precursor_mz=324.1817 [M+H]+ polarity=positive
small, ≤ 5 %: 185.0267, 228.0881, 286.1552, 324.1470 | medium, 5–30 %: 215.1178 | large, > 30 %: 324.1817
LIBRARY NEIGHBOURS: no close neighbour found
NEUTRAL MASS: 323.1746
FORMULA: C18H21N5O
SMILES: Cc1nnc(-c2nnc(NCC3CCCCC3)c3ccccc23)o1
NAME: N-(CYCLOHEXYLMETHYL)-4-(5-METHYL-1,3,4-OXADIAZOL-2-YL)PHTHALAZIN-1-AMINE
INSTRUMENT: Orbitrap ID-X
COLLISION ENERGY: NCE 20
